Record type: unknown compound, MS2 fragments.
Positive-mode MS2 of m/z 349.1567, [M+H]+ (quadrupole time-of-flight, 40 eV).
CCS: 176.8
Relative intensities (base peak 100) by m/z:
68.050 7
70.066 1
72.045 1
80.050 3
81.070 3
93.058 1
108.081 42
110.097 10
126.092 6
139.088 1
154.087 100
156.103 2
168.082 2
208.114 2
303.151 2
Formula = C18H21FN2O4
Groups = carboxylic acid; amide; tertiary amine; benzene ring; pyrrolidine; aryl fluoride
Smiles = O=C(O)C1CCC(C(=O)N2CCOc3ccc(F)cc3C2)N1C1CC1
